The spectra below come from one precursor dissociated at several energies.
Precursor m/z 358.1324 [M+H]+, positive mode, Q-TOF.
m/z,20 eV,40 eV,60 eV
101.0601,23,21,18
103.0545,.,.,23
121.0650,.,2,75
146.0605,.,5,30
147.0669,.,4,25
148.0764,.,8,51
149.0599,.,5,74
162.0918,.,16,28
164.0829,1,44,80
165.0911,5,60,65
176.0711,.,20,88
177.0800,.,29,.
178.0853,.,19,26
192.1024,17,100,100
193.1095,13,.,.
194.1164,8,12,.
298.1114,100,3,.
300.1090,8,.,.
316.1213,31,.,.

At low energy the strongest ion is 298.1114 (C14H20NO4S+), but at high energy 192.1024 (C11H14NO2+) outgrows it.
Product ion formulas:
316.1213 C14H22NO5S+; 298.1114 C14H20NO4S+; 194.1164 C11H16NO2+; 192.1024 C11H14NO2+; 178.0853 C10H12NO2+; 177.0800 C10H11NO2+; 176.0711 C10H10NO2+; 165.0911 C10H13O2+
Provide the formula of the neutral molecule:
C16H23NO6S
Elucidated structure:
COc1cc2c(cc1OC)CN(S(=O)(=O)CCCOC(C)=O)CC2
Q: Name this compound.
3-[(6,7-dimethoxy-1,2,3,4-tetrahydroisoquinolin-2-yl)sulfonyl]propyl acetate
